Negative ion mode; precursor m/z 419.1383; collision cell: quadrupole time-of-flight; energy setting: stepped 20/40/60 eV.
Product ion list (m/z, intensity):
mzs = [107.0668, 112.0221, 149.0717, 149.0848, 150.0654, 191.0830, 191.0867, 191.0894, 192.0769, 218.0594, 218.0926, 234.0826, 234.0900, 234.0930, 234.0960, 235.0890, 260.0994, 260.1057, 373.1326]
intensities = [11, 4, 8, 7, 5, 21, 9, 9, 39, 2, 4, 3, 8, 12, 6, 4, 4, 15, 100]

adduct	[M+HCOO]-
neutral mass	374.1413
neutral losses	CH2O2 (formic acid from the adduct) to 373.1326
formula	C18H22N4O3S
rdbe	10
smiles	CC(=O)Nc1cc(NC(C)=O)cc(C(=O)NC(C)c2sc(C)nc2C)c1
